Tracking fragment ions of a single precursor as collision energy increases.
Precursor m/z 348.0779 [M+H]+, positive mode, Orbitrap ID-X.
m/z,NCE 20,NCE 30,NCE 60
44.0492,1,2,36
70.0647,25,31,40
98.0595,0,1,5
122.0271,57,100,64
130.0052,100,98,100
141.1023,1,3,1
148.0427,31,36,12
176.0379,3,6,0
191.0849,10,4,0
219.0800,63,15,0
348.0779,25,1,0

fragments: 219.0800 C8H15N2O3S+, 191.0849 C7H15N2O2S+, 130.0052 C5H5ClNO+, 122.0271 C3H8NO2S+, 70.0647 C4H8N+, 44.0492 C2H6N+
formula: C13H18ClN3O4S
smiles: CN(CC(=O)N1CCC(Oc2ccncc2Cl)C1)S(C)(=O)=O
